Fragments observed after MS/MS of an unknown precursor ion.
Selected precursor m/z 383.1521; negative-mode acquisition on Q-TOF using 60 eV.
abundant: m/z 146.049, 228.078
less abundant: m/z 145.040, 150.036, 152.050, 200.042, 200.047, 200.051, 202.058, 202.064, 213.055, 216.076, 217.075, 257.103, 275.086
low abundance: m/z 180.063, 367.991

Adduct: [M-H]-
Proposed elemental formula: C20H21FN4O3
Structure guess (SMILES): COc1cc(N2CCN(C(=O)c3ccc4c(c3)[nH]c(=O)n4C)CC2)ccc1F
Substance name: 5-[4-(4-fluoro-3-methoxyphenyl)piperazine-1-carbonyl]-1-methyl-2,3-dihydro-1H-1,3-benzodiazol-2-one
